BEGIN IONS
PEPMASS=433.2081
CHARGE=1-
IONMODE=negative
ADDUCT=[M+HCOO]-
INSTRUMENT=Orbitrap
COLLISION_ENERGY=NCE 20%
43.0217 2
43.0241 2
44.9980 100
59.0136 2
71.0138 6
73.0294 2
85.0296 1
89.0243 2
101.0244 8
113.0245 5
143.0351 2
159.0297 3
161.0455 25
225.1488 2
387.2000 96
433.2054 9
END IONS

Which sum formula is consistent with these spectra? C19H32O8
What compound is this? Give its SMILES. CC(=O)CCC1=C(C)C(OC2OC(CO)C(O)C(O)C2O)C(O)CC1(C)C
